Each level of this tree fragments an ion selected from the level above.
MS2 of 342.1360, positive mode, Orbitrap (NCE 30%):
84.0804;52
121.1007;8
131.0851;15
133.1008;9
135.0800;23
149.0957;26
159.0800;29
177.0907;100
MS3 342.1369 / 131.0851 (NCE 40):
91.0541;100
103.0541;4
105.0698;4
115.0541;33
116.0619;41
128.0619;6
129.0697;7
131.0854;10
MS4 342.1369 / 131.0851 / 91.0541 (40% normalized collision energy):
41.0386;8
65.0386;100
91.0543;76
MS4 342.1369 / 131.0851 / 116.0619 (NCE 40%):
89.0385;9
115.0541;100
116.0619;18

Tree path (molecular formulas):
C16H24NO5S+, minus C6H13NO5S gives C10H11+, minus C3H4 gives C7H7+
C16H24NO5S+, minus C6H13NO5S gives C10H11+, minus CH3 gives C9H8+
1. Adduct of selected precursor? [M+H]+
2. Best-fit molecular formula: C16H23NO5S
3. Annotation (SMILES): Cc1cc(C)c(S(=O)(=O)N(C)C2CCOC2)c(C)c1CC(=O)O
4. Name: 2-{2,4,6-trimethyl-3-[methyl(oxolan-3-yl)sulfamoyl]phenyl}acetic acid
